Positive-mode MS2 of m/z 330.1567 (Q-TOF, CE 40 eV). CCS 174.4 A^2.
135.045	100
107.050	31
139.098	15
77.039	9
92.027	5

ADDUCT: [M+H]+
FORMULA: C16H19N5O3
SMILES: C(NC(=O)c1cccc(OC)c1)C(=O)N1CCn2nc(C)nc2C1
